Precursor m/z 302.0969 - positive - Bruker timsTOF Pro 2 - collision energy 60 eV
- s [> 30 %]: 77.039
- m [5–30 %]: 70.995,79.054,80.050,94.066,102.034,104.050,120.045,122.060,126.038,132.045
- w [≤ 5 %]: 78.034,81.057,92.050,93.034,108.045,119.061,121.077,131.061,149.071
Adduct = [M+H]+
Neutral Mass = 301.0885
Formula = C15H15N3O2S
Fragments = 126.038 C6H8NS+; 79.054 C6H7+; 77.039 C6H5+
Diagnostic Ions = 77.039 = phenyl
Smiles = CCc1nc(Cc2nc(COc3ccccc3)no2)cs1
